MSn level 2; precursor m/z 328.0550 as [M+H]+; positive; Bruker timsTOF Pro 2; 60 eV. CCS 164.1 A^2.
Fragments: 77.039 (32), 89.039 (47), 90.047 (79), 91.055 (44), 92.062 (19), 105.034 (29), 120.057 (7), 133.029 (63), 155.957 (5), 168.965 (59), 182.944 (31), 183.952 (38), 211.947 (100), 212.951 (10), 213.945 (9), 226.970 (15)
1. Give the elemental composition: C14H18BrNO3
2. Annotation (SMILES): COc1c(Br)ccc(C)c1C(=O)NCC1CCCO1
